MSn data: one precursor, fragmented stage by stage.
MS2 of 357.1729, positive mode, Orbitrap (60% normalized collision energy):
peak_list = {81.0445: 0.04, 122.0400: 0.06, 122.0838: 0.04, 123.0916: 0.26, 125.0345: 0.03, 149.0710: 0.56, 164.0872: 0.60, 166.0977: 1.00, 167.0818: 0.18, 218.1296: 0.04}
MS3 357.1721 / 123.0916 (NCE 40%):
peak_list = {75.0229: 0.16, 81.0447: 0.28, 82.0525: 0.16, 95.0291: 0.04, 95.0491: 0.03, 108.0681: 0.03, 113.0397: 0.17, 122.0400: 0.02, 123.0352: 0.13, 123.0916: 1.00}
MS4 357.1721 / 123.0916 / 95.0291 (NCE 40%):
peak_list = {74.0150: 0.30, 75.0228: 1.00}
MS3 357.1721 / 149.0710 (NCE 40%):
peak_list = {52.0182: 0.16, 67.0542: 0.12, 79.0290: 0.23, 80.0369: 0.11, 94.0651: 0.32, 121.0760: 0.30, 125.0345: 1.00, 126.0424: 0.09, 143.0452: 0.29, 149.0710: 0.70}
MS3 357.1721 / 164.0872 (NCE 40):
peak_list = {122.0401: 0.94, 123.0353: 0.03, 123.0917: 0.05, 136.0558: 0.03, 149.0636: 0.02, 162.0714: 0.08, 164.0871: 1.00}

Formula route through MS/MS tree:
C19H22FN4O2+, minus C12H11FN2O2 gives C7H11N2+
C19H22FN4O2+, minus C11H13FN2O gives C8H9N2O+
C19H22FN4O2+, minus C9H11N3O2 gives C10H11FN+
In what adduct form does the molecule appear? [M+H]+
Formula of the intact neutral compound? C19H21FN4O2
Resolved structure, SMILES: O=C(NC1CCCN(c2ccccc2F)C1=O)c1cnc2n1CCCC2
